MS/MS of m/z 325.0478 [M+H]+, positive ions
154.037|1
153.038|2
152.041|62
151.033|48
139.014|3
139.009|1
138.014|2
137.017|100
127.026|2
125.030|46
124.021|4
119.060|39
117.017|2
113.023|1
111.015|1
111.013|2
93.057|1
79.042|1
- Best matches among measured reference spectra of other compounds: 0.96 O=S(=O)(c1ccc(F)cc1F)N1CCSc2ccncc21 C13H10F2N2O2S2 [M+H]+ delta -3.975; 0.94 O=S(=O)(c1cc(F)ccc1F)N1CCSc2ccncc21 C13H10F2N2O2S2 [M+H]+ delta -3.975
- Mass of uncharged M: 324.0402
- Possible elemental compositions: C14H13FN2O2S2 (+0.9 ppm), C13H9FN2O7 (+3.5 ppm), C12H12F4N2S2 (+8.4 ppm); 109 CHNOPSFCl formulas within 10 ppm
- What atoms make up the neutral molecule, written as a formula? C14H13FN2O2S2
- Enter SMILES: c1cc(S(=O)(=O)N2CCSc3ccncc32)cc(F)c1C
- Which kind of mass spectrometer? Bruker timsTOF Pro 2
- Collision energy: 40 eV
- CCS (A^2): 167.4
